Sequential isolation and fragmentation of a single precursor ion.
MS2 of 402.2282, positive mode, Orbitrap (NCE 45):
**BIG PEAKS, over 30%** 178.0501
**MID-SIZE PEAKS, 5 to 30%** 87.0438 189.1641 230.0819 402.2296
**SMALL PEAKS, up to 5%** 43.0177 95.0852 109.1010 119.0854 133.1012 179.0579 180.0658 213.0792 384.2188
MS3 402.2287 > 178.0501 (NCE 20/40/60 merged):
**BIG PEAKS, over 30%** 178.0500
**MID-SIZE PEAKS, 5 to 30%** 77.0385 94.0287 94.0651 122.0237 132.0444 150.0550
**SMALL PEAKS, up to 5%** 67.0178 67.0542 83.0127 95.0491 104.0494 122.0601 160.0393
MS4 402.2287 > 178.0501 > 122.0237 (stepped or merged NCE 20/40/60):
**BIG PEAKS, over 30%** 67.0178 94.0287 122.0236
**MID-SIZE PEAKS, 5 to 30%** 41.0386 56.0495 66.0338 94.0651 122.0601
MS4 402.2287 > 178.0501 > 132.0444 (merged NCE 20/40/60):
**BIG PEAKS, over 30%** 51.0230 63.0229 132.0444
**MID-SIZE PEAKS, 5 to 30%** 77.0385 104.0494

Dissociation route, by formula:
C23H32NO5+ -(C14H24O2)-> C9H8NO3+ -(C3H4O)-> C6H4NO2+
C23H32NO5+ -(C14H24O2)-> C9H8NO3+ -(CH2O2)-> C8H6NO+
Adduct	[M+H]+
Formula	C23H31NO5
Class	Isoindoles and derivatives / Isoindolines
Smiles	C1(C)(C)C(O)C(O)CC2(C)C1CCC(C)C21Cc2c(O)cc3c(c2O1)CNC3=O
Name	Chartarlactam J
Main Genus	Stachybotrys
